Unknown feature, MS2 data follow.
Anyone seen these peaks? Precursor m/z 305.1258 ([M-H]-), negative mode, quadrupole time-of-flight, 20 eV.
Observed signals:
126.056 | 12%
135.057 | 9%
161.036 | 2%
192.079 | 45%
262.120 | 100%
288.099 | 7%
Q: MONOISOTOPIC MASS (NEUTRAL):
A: 306.1328
Q: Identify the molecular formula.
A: C14H18N4O4
Q: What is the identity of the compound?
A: N-[({3-[(carbamoylamino)carbonyl]phenyl}carbamoyl)methyl]butanamide
Q: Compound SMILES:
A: CCCC(=O)NCC(=O)Nc1cccc(C(=O)NC(N)=O)c1
